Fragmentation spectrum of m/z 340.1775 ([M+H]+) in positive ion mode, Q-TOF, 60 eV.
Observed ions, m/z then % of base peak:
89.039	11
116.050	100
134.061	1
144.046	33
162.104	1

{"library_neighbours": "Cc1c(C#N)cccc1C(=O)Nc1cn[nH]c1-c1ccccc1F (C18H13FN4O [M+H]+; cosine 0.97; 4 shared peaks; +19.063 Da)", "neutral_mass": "339.1695", "candidate_formulas": "C18H21N5O2 (+2.1 ppm), C14H27ClFN3O3 (-6.7 ppm), C15H31ClNO3P (-8.2 ppm), C11H26N5O5P (+9.0 ppm); 33 CHNOPSFCl formulas within 10 ppm", "formula": "C18H21N5O2", "fragments": "144.046 C9H6NO+, 116.050 C8H6N+", "smiles": "Cn1cnnc1C1CC(O)C(CNC(=O)c2cccc3[nH]ccc23)C1"}
